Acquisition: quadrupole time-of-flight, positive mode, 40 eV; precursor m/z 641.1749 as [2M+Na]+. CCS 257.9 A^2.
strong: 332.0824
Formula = C14H13F2N3O3
